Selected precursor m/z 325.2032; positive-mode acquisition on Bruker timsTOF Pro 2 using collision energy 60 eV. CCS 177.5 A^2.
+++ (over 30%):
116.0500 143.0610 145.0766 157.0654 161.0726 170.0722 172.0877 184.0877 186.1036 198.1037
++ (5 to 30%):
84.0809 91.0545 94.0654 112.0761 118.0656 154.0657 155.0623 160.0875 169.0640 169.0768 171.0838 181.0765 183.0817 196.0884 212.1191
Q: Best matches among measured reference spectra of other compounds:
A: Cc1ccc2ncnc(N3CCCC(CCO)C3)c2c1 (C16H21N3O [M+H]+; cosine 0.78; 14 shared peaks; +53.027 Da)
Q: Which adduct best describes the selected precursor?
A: [M+H]+
Q: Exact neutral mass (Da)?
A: 324.1950
Q: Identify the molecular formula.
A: C19H24N4O
Q: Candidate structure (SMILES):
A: Cc1cccc2ncnc(N3CCCC(C(=O)NCC4CC4)C3)c12
